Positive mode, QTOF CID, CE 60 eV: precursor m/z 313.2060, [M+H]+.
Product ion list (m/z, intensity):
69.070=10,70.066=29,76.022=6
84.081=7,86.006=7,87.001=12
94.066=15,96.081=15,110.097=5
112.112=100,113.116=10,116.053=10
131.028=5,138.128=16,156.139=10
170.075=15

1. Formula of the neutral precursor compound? C15H28N4OS
2. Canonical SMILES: CC1CCN(CC(O)CNc2nc(C(C)(C)C)ns2)CC1
